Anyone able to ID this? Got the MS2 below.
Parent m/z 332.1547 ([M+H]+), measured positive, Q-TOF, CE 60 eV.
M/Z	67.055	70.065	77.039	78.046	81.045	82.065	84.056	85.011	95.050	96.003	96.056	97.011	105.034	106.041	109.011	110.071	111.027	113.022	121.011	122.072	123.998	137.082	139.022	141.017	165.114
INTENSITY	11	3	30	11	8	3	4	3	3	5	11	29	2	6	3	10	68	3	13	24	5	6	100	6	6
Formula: C16H21N5OS. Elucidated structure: CCc1ccsc1C(=O)N1CC(N2CCn3c(C)nnc3C2)C1.
